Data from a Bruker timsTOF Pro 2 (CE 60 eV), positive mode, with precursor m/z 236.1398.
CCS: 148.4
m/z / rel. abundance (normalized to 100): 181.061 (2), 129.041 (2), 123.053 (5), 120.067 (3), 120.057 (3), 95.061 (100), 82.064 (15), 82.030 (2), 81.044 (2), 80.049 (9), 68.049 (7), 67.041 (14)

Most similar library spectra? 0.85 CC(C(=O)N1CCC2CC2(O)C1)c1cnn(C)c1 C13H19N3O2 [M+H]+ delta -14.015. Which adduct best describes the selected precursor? [M+H-CH3OH]+. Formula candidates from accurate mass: C13H21N3O3 (+1.7 ppm), C8H22ClN7O (+4.9 ppm), C13H21F4N (-8.5 ppm); 10 CHNOPSFCl formulas within 10 ppm. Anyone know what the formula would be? C13H21N3O3. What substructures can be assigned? amide; methoxy; pyrrolidine; pyrazole. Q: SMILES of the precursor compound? C(OC)C1CC(OC)CN1C(=O)Cc1ccn(C)n1.
